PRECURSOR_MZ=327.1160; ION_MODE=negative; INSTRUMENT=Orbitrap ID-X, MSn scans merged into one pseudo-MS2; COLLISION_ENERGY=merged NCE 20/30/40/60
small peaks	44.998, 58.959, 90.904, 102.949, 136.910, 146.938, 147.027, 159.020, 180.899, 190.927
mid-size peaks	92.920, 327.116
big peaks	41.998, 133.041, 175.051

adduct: [M-H]-
candidate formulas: C16H22FO4P (-2.1 ppm), C8H18F2N8O2S (-2.7 ppm), C15H22Cl2N4 (+3.4 ppm), C18H20N2O2S (-3.9 ppm); 31 CHNOPSFCl formulas within 5 ppm
formula: C18H20N2O2S
groups: amide, benzene ring, thiophene
smiles: CC(=O)Nc1cccc(NC(=O)C2(c3cccs3)CCCC2)c1
